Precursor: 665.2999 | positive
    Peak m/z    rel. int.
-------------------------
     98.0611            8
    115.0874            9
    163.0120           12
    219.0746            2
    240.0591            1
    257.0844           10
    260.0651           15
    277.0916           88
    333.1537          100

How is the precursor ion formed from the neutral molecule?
[2M+H]+
Elemental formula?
C14H19F3N4O2
Which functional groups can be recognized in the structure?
amide, pyrrolidine, pyrazole, trifluoromethyl
Annotation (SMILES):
CC(C)(C)n1ncc(C(=O)N2CCC(C(N)=O)C2)c1C(F)(F)F
MS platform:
Bruker timsTOF Pro 2
CE:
stepped 20/40/60 eV
Collision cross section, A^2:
241.7
